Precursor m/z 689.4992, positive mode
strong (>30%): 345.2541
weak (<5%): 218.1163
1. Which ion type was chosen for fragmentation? [2M+H]+
2. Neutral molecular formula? C21H32N2O2
3. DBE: 7
4. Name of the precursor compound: N-cyclopropyl-4-[3-(1-hydroxyethyl)pyrrolidin-1-yl]-N-(3-methylbutyl)benzamide
5. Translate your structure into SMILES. CC(C)CCN(C(=O)c1ccc(N2CCC(C(C)O)C2)cc1)C1CC1
6. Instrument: Bruker timsTOF Pro 2
7. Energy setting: 20 eV
8. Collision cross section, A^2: 279.9
